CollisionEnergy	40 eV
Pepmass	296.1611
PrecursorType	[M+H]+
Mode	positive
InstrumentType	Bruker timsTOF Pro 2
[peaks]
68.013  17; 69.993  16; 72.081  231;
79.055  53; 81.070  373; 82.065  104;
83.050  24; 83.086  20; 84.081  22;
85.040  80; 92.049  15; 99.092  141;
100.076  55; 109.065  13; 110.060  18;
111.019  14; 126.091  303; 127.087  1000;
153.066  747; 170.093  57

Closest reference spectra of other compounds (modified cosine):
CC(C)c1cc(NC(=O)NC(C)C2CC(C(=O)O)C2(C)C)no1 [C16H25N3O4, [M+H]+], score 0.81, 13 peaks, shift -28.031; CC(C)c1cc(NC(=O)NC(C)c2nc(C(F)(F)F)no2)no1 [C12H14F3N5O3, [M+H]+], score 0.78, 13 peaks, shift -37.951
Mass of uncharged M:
295.1532
Candidate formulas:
C14H27ClFNS (+0.5 ppm), C11H22FN3O5 (-1.8 ppm), C14H21N3O4 (+2.1 ppm); 19 CHNOPSFCl formulas within 10 ppm
What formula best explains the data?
C14H21N3O4
Fragmentation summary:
153.066 C7H9N2O2+, 127.087 C6H11N2O+, 81.070 C6H9+
Candidate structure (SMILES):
CC(C)c1cc(NC(=O)NC2CCC(C(=O)O)CC2)no1
Annotated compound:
4-({[5-(propan-2-yl)-1,2-oxazol-3-yl]carbamoyl}amino)cyclohexane-1-carboxylic acid
